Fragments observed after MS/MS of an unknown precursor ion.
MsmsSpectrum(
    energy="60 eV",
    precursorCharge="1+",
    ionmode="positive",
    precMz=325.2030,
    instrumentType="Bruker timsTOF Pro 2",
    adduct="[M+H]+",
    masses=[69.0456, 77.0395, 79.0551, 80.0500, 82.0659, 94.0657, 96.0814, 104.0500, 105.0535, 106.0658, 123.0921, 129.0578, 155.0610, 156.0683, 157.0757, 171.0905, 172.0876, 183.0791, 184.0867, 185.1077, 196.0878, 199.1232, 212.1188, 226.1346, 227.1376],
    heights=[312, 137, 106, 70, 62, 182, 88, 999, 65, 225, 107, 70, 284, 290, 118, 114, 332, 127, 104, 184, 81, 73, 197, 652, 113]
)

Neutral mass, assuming [M+H]+: 325.2030 - 1.0073 = 324.1957 Da.
24 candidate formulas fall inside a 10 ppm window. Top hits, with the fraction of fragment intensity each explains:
C19H24N4O +2.2 ppm, 94%
C17H29N2O2P -2.9 ppm, 71%
C9H22F2N10O +3.4 ppm, 64%
C18H29ClN2O -3.4 ppm, 63%
C12H21FN10 +7.0 ppm, 87%
Fragment-based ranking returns C19H24N4O; error = +2.2 ppm, RDBE = 10.
Working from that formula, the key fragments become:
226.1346 C14H16N3+, loss of C5H9NO
172.0876 C10H10N3+, loss of C9H15NO
156.0683 C10H8N2+, loss of C9H17N2O
155.0610 C10H7N2+, loss of C9H18N2O
106.0658 C7H8N+, loss of C12H17N3O
Which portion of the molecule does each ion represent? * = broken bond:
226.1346 *C(Nc1ccnc(-c2ccccc2)n1)C(C)C
172.0876 *Nc1ccnc(-c2ccccc2)n1
156.0683 *c1ccnc(-c2ccccc2)n1
155.0610 *c1ccnc(-c2ccccc2)n1
Hence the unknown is CC(C)C(Nc1ccnc(-c2ccccc2)n1)C(=O)N1CCCC1, corresponding to C19H24N4O.
